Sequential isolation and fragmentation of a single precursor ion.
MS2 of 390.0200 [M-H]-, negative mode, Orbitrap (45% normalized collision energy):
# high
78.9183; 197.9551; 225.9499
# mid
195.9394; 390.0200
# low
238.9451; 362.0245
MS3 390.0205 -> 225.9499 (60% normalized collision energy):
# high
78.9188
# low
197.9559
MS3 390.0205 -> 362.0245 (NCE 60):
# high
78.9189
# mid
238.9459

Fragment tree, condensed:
C15H13BrN5O3- -(C7H8N4O)-> C8H5BrNO2-
C15H13BrN5O3- -(CO)-> C14H13BrN5O2-
FORMULA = C15H14BrN5O3
SMILES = n1(C2CC2)cnnc1CNC(=O)c1cc(Br)cc2c1NC(=O)CO2
